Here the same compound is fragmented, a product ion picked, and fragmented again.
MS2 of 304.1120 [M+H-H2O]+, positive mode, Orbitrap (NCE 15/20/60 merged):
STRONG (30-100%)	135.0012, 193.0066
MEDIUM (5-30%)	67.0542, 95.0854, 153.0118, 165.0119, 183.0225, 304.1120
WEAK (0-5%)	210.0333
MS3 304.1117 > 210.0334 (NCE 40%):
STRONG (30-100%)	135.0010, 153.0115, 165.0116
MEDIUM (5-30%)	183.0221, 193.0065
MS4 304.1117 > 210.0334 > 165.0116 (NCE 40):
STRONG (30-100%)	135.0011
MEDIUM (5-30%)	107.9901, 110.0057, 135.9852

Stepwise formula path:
C15H18N3O2S+ -(C7H10)-> C8H8N3O2S+ -(CH3NO)-> C7H5N2OS+
Neutral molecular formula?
C15H19N3O3S
Identify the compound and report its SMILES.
O=C(Cn1cnc2sccc2c1=O)NCC1(O)CCCCC1
